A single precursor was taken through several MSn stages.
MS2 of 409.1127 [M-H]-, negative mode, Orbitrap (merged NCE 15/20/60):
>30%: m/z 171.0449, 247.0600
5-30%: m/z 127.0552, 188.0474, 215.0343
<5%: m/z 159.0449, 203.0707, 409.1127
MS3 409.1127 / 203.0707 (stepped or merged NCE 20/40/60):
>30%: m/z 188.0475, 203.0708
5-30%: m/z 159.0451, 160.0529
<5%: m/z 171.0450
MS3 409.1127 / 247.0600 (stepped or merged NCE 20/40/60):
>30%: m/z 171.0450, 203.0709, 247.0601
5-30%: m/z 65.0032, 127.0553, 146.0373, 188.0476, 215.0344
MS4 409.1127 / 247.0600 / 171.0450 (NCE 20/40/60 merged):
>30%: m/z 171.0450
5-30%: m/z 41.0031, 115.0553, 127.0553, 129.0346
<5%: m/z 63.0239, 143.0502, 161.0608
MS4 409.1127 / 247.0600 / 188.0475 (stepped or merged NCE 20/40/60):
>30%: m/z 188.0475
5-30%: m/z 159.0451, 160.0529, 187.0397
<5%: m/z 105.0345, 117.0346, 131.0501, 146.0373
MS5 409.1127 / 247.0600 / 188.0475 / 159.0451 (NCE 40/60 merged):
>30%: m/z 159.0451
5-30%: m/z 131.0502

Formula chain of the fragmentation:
C19H21O10-, minus C7H10O7 gives C12H11O3-
C19H21O10-, minus C6H10O5 gives C13H11O5-, minus C2H4O3 gives C11H7O2-
C19H21O10-, minus C6H10O5 gives C13H11O5-, minus C2H3O2 gives C11H8O3-, minus CHO gives C10H7O2-
Q: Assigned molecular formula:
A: C19H22O10
Q: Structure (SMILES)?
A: C(O)C1OC(Oc2cc(O)cc(C)c2-c2cc(OC)cc(=O)o2)C(O)C(O)C1O
Q: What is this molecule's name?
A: Aloenin
Q: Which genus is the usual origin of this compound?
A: Aloe
